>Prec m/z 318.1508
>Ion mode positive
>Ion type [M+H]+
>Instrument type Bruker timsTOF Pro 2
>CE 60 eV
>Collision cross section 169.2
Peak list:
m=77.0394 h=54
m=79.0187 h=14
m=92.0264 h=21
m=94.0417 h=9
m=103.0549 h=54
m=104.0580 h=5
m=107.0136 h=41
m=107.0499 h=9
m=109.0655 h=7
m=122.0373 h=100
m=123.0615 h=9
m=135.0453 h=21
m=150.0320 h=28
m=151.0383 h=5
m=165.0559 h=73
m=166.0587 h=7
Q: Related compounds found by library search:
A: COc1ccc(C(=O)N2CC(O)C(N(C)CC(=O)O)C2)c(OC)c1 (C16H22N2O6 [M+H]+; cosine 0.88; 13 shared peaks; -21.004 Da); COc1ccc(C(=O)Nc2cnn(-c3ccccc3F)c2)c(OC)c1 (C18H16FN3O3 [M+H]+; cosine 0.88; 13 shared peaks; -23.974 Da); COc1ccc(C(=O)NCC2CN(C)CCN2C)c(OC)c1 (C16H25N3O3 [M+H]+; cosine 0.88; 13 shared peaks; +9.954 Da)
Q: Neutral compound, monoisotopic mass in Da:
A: 317.1427
Q: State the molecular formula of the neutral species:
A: C18H20FNO3
Q: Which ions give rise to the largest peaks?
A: 165.0559 C9H9O3+, 123.0615 C8H8F+, 94.0417 C6H6O+
Q: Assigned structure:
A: COc1ccc(C(=O)N(C)CCc2ccccc2F)c(OC)c1
